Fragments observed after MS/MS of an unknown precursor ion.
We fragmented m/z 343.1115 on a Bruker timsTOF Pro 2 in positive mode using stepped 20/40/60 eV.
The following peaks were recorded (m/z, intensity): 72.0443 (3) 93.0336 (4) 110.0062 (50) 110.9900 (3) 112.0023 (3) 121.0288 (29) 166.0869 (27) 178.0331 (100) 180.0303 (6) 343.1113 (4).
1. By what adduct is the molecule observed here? [M+H]+
2. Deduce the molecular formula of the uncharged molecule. C18H18N2O3S
3. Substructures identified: amide; benzene ring; thiophene
4. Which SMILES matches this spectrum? Cc1oc(-c2ccsc2)nc1COc1ccc(C(=O)N(C)C)cc1
